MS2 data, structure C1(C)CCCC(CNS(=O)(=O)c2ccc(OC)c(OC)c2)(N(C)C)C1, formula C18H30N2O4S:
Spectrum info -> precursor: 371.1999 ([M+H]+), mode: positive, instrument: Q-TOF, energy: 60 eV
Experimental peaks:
Large (> 30 %): [137.0601 [C8H9O2+], 122.0364 [C7H6O2+], 94.0416 [C6H6O+], 79.0540 [C6H7+], 77.0385 [C6H5+]]
Medium (5–30 %): [153.0549, 125.0601 [C7H9O2+], 121.0288 [C7H5O2+], 109.0651 [C7H9O+], 92.0257 [C6H4O+], 67.0542 [C5H7+], 66.0462 [C5H6+]]
